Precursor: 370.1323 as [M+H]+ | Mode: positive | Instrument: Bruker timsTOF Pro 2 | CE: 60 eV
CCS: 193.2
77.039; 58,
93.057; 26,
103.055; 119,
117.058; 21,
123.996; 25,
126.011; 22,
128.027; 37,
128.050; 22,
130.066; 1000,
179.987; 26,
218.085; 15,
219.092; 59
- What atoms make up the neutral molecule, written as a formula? C20H20ClN3O2
- Fragmentation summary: 219.092 C15H11N2+; 130.066 C9H8N+; 77.039 C6H5+
- Tentative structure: CC(C)NC(=O)c1ccc(Cl)c(NC(=O)Cc2c[nH]c3ccccc23)c1
